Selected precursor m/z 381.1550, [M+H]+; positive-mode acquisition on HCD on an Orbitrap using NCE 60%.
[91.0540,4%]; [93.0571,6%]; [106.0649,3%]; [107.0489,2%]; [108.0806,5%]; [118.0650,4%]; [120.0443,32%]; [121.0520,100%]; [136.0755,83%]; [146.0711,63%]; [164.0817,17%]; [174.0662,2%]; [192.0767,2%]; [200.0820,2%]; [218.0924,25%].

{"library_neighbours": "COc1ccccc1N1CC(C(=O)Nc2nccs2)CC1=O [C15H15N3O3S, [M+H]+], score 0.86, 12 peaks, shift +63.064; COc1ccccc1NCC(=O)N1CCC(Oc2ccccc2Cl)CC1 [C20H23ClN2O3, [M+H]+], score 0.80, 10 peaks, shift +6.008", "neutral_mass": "380.1485", "candidate_formulas": "C20H20N4O4 (-1.9 ppm), C15H28F4O2S2 (+2.7 ppm), C11H27F2N4O4PS (+4.9 ppm); 53 CHNOPSFCl formulas within 5 ppm", "formula": "C20H20N4O4", "smiles": "COc1ccccc1N1CC(C(=O)N2CCC(=O)Nc3ccncc32)CC1=O"}
